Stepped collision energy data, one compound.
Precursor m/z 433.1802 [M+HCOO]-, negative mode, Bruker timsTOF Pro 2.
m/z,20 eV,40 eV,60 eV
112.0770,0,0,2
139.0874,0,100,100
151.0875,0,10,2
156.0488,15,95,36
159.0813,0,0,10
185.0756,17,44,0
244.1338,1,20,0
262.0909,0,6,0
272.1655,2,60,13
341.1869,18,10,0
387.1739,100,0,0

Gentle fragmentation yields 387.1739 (C21H27N2O3S-) as the main ion, while stronger fragmentation makes 139.0874 (C7H11N2O-) the main ion.
1. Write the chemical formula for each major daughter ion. 387.1739 C21H27N2O3S-, 341.1869 C20H25N2O3-, 244.1338 C15H18NO2-, 185.0756 C8H13N2OS-, 156.0488 C7H10NOS-, 151.0875 C8H11N2O-, 139.0874 C7H11N2O-
2. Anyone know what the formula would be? C21H28N2O3S
3. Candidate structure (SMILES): COc1ccc2c(c1)CCCC2CC(=O)N1CSCC1C(=O)NCC1CC1
